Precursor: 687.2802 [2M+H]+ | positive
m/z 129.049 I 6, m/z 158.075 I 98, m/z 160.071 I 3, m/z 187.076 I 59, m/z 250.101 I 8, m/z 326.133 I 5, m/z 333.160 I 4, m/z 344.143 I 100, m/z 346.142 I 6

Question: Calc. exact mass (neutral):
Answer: 343.1354
Question: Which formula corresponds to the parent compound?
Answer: C18H21N3O2S
Question: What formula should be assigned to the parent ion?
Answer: C36H43N6O4S2+
Question: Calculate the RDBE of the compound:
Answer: 10
Question: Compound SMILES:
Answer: CC(C)c1nnc(CNC(=O)C2CC23CCOc2ccccc23)s1
Question: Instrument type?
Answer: Bruker timsTOF Pro 2
Question: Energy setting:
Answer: 40 eV
Question: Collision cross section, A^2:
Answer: 241.5
